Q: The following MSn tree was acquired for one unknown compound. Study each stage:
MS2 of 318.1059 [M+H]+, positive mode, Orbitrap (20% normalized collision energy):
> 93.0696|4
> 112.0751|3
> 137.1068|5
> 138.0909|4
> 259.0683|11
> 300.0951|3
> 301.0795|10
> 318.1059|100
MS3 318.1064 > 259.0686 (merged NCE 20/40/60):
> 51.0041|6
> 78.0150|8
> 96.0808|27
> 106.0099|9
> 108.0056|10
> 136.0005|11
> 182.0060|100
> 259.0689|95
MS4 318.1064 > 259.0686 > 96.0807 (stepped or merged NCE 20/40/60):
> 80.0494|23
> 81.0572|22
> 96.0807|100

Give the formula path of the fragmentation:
C13H15F3N3O3+ -(C2H5NO)-> C11H10F3N2O2+ -(C5F3NO2)-> C6H10N+
Q: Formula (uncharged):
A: C13H14F3N3O3
Q: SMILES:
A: O=C1CCC2CN(C(=O)c3coc(C(F)(F)F)n3)CCC2N1
